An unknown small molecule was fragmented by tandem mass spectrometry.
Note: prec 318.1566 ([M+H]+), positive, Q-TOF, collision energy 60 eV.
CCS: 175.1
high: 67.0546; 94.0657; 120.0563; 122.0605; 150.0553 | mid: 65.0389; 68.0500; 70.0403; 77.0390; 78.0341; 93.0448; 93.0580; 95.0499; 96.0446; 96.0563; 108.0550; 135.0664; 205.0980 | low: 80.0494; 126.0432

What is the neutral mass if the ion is [M+H]+? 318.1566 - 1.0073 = 317.1493 Da.
With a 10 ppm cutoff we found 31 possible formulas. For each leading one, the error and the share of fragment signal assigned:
C15H19N5O3 +1.7 ppm, 100%
C12H20FN5O4 -1.9 ppm, 100%
C13H24N3O4P -3.5 ppm, 100%
Equal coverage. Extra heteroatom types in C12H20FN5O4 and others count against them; C15H19N5O3 stands (+1.7 ppm, RDBE 9).
Annotated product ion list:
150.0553 C8H8NO2+, loss of C7H12N4O
122.0605 C7H8NO+, loss of C8H12N4O2
120.0563 C6H6N3+, loss of C9H14N2O3
94.0657 C6H8N+, loss of C9H12N4O3
93.0580 C6H7N+, loss of C9H13N4O3
78.0341 C5H4N+, loss of C10H16N4O3
67.0546 C5H7+, loss of C10H13N5O3
Compound: COC1CC(c2ncn[nH]2)N(C(=O)c2coc(CC3CC3)n2)C1; Formula: C15H19N5O3
